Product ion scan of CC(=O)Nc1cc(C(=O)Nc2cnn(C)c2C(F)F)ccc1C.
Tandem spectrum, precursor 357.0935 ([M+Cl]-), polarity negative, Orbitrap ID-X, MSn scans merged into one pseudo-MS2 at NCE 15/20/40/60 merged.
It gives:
321.1170(100); 301.1106(9); 281.1044(10); 280.0963(19); 265.0729(12); 253.1094(10); 239.0937(28); 226.0985(19); 173.0719(26); 148.0516(25); 131.0615(14)
